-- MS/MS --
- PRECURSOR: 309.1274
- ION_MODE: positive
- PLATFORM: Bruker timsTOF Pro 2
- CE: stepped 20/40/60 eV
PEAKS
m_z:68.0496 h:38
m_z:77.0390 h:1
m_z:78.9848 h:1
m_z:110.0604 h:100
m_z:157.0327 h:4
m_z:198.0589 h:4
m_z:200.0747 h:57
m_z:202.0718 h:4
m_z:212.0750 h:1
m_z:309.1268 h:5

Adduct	[M+H]+
Formula	C15H20N2O3S
Smiles	Cc1noc(C)c1CN(C)CCS(=O)(=O)c1ccccc1
